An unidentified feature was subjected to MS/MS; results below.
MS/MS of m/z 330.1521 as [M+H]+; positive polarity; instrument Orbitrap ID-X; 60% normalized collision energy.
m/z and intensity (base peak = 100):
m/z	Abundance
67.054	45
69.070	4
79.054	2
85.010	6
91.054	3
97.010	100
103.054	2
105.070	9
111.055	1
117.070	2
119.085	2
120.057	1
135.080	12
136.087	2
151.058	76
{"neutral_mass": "329.1449", "precursor_ion": "C19H24NO2S+", "fragments": "151.058 C9H11S+; 135.080 C9H11O+; 105.070 C8H9+; 97.010 C5H5S+; 91.054 C7H7+; 85.010 C4H5S+; 69.070 C5H9+; 67.054 C5H7+", "diagnostic_ions": "91.054 = benzyl/tropylium", "formula": "C19H23NO2S", "rdbe": "9", "groups": "amide, methoxy, benzene ring, thiophene", "smiles": "COc1cccc(CCNC(=O)C2(c3cccs3)CCCC2)c1"}
